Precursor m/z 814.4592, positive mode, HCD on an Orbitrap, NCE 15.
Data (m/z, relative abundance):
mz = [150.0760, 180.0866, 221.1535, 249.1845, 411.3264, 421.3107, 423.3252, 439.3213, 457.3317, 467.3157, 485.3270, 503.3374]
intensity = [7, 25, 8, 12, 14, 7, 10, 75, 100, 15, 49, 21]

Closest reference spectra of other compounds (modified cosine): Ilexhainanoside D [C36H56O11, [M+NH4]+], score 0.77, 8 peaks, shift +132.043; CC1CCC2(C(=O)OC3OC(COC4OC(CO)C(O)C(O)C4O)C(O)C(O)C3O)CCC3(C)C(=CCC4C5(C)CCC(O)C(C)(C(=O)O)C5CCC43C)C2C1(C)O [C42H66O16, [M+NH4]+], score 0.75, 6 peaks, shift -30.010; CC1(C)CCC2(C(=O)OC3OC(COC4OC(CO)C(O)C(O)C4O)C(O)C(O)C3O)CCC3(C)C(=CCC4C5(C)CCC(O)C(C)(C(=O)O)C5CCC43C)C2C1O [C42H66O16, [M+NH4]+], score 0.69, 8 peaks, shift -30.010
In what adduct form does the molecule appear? [M+NH4]+
Elemental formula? C41H64O15
Precursor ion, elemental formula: C41H68NO15+
Main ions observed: 485.3270 C30H45O5+; 457.3317 C29H45O4+; 439.3213 C29H43O3+
What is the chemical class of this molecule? Terpene glycosides
NPClassifier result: Terpenoids; Triterpenoids
SMILES: O1CC(O)C(O)C(O)C1OC1CCC2(C)C(CCC3(C)C2CC=C2C4CC(C)(C)CCC4(C(=O)OC4OC(CO)C(O)C(O)C4O)C(O)CC23C)C1(C)C(=O)O
Name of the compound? Dianchinenoside B
Name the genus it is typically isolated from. Dianthus
